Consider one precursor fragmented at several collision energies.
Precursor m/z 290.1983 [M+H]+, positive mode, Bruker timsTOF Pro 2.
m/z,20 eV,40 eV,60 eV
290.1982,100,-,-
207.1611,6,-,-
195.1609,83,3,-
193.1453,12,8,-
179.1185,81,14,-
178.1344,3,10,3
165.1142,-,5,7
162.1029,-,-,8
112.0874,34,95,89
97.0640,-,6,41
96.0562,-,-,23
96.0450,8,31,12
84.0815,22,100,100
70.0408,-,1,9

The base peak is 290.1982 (C15H24N5O+) when the collision energy is low and 84.0815 (C5H10N+) when it is high.
{"fragments": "195.1609 C10H19N4+, 193.1453 C10H17N4+, 179.1185 C10H15N2O+, 178.1344 C10H16N3+, 112.0874 C5H10N3+, 96.0562 C4H6N3+, 96.0450 C5H6NO+, 84.0815 C5H10N+", "formula": "C15H23N5O", "smiles": "Cc1oncc1CN1CCCCC1c1n[nH]c(C(C)C)n1"}
